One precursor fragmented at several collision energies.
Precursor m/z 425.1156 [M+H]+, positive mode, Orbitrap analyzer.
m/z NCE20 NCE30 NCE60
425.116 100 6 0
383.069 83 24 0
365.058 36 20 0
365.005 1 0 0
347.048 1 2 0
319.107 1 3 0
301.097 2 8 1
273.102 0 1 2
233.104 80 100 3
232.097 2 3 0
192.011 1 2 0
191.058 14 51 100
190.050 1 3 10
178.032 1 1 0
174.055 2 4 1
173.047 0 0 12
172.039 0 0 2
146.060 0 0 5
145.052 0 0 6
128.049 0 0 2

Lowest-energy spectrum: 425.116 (C22H21N2O5S+) on top. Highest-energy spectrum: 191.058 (C10H9NO3+) on top.
Peak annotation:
383.069 C19H15N2O5S+; 365.058 C19H13N2O4S+; 233.104 C13H15NO3+; 191.058 C10H9NO3+; 190.050 C10H8NO3+
What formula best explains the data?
C22H20N2O5S
Please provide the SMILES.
Cc1oc2ccc(NS(=O)(=O)c3cccc4cccnc34)cc2c1C(=O)OC(C)C
